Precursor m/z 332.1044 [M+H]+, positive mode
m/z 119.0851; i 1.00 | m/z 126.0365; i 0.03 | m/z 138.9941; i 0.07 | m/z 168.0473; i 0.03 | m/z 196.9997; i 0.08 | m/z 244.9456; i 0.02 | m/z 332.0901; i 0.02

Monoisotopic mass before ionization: 331.0975. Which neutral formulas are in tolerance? C18H18ClNO3 (-1.2 ppm), C13H27Cl2NS2 (+2.8 ppm), C14H19FNO5P (-4.1 ppm); 35 CHNOPSFCl formulas within 5 ppm. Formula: C18H18ClNO3. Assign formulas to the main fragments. 196.9997 C9H6ClO3+; 138.9941 C7H4ClO+; 119.0851 C9H11+. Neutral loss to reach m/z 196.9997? C9H13N. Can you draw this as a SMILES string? Cc1ccc(C(C)NC(=O)COC(=O)c2cccc(Cl)c2)cc1. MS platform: Orbitrap ID-X. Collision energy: 20% (normalized).
